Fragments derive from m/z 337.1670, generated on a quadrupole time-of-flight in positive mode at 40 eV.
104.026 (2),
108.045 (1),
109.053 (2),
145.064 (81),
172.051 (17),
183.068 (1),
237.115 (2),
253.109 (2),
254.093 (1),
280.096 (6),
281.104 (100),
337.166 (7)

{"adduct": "[M+H]+", "candidate_formulas": "C19H20N4O2 (+3.3 ppm), C11H25ClN8S (-4.2 ppm), C16H30ClO3P (-7.1 ppm); 41 CHNOPSFCl formulas within 10 ppm", "formula": "C19H20N4O2", "smiles": "CCC(C)Oc1ccc(NC(=O)c2ccc(-n3cnnc3)cc2)cc1"}
